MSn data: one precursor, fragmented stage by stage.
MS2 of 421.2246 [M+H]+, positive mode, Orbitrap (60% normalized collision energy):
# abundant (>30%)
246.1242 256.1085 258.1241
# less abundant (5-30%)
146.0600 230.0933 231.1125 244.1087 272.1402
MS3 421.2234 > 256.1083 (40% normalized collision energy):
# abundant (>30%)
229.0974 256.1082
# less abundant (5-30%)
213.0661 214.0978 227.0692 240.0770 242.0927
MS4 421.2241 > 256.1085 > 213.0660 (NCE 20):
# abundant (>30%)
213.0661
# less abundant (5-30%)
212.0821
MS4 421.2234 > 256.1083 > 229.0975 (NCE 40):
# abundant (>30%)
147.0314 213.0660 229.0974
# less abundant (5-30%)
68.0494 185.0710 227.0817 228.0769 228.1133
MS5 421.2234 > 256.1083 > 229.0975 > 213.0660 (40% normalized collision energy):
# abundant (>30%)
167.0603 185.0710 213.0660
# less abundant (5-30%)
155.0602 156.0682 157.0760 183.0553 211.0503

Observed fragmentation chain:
C24H29N4O3+ -(C10H15NO)-> C14H14N3O2+ -(C2H5N)-> C12H9N2O2+
C24H29N4O3+ -(C10H15NO)-> C14H14N3O2+ -(CHN)-> C13H13N2O2+ -(CH4)-> C12H9N2O2+
What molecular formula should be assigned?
C24H28N4O3
Structure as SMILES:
COc1cc2nc(C3CC3)nc(N3CCN(c4ccccc4OC)CC3)c2cc1OC
